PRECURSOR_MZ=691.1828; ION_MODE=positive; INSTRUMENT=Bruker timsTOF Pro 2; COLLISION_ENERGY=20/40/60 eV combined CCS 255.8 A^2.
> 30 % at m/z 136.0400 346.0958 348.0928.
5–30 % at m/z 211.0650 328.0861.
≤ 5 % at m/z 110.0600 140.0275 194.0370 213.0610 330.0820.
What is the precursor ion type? [2M+H]+
Provide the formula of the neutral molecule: C17H16ClN3O3
In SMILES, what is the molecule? Cc1cc(=O)[nH]cc1C(=O)NC1CCN(c2ccccc2Cl)C1=O
